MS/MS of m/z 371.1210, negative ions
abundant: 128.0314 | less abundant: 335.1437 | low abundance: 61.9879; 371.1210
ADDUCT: [M+Cl]-
NEUTRAL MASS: 336.1510
FORMULA: C15H18F2N6O
FRAGMENTS: 335.1437 C15H17F2N6O-; 128.0314 C6H4F2N-
GROUPS: urea; benzene ring; pyrimidine; aryl fluoride
SMILES: CN(C)c1ncc(NC(=O)Nc2cc(F)cc(F)c2)c(N(C)C)n1
INSTRUMENT: Orbitrap ID-X
COLLISION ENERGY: NCE 20
